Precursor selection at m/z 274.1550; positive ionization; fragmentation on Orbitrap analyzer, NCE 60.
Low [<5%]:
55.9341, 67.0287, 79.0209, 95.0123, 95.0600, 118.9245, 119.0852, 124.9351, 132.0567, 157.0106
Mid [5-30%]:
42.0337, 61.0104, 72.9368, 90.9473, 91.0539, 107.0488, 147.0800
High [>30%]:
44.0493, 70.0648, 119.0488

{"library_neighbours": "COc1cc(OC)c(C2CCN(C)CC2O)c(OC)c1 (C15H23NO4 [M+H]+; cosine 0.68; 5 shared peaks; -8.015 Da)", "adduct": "[M+H]+", "neutral_mass": "273.1477", "candidate_formulas": "C15H19N3O2 (0.0 ppm), C7H21ClFN7O (-1.1 ppm), C8H19N9S (-2.5 ppm), C10H22F3N3S (-3.4 ppm), C12H20FN3O3 (-4.2 ppm); 8 CHNOPSFCl formulas within 5 ppm", "formula": "C15H19N3O2", "groups": "phenol, tertiary amine, benzene ring, piperidine", "smiles": "Cc1nc(CN2CCC(c3ccc(O)cc3)CC2)no1", "name": "4-{1-[(5-methyl-1,2,4-oxadiazol-3-yl)methyl]piperidin-4-yl}phenol"}
